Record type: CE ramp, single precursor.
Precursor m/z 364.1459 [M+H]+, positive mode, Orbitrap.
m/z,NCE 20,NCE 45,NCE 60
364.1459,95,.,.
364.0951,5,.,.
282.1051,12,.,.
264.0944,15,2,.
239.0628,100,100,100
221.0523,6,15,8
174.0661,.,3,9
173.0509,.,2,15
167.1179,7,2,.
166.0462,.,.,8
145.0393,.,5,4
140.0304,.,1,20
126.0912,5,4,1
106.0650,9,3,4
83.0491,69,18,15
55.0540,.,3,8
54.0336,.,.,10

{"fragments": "282.1051 C13H14F2N3O2+; 264.0944 C13H12F2N3O+; 221.0523 C11H7F2N2O+; 173.0509 C10H6FN2+; 83.0491 C5H7O+; 54.0336 C3H4N+", "formula": "C18H19F2N3O3", "smiles": "Cc1cn(-c2c(F)cccc2F)nc1C(=O)N1CCOCC12CCOC2"}
